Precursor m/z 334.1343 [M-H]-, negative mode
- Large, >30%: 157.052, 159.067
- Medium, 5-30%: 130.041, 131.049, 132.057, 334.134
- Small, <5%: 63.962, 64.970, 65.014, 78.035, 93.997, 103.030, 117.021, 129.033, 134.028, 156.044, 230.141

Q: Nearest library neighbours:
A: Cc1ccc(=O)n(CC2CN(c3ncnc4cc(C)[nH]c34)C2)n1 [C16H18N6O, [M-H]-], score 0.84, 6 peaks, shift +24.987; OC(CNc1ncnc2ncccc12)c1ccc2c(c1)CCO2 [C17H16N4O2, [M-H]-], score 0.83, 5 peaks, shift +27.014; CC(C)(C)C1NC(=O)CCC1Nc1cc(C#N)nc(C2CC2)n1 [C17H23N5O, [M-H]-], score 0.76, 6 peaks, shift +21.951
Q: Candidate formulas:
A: C15H21N5O2S (-0.1 ppm), C15H27ClNO3P (-0.4 ppm), C12H19F2N5O4 (+3.2 ppm); 24 CHNOPSFCl formulas within 5 ppm
Q: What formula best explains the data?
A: C15H21N5O2S
Q: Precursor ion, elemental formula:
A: C15H20N5O2S-
Q: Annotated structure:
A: O=S(=O)(C1CC1)N(C)CC1CN(c2ncnc3cc(C)[nH]c23)C1
Q: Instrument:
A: Orbitrap ID-X, MSn scans merged into one pseudo-MS2
Q: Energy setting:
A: NCE 20/40/45/60 merged
